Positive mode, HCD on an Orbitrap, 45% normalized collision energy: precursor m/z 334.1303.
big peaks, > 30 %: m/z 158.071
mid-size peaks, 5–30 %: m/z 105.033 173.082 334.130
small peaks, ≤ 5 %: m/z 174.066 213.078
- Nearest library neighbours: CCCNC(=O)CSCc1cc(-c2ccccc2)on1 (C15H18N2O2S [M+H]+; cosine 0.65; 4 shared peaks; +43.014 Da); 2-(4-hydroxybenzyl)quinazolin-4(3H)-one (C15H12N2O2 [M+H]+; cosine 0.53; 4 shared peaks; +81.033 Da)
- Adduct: [M+H]+
- Which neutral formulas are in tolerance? C18H15N5O2 (+1.3 ppm), C10H16F5N5O2 (+1.8 ppm), C12H25F2NO3S2 (-4.1 ppm); 30 CHNOPSFCl formulas within 5 ppm
- Based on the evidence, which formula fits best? C18H15N5O2
- What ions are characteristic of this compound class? 105.033 = benzoyl
- Structure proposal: Cn1cnc2cc(-c3noc(CNC(=O)c4ccccc4)n3)ccc21
- What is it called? N-{[3-(1-METHYL-1H-1,3-BENZODIAZOL-5-YL)-1,2,4-OXADIAZOL-5-YL]METHYL}BENZAMIDE
